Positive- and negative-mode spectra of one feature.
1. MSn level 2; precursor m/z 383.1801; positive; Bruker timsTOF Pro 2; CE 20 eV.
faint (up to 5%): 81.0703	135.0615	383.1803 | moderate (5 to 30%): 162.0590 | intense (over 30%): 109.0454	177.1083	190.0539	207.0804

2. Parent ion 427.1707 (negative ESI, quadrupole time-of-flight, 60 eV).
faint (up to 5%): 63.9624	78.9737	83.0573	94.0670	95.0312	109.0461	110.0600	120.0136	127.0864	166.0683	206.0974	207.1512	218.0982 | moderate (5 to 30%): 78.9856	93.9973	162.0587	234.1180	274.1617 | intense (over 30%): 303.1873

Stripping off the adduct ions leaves 382.1728 from 383.1801 as [M+H]+; 382.1725 from 427.1707 as [M+HCOO]-.
FORMULA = C19H27FN2O3S
FRAGMENTS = from the [M+HCOO]- precursor, 303.1873 C18H24FN2O-, 274.1617 C17H21FNO-, 162.0587 C6H12NO2S-, 93.9973 CH4NO2S-, 78.9856 CH3O2S-
SMILES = C1CCN(S(C)(=O)=O)CC1C(=O)NC(c1ccc(F)cc1)C1CCCC1
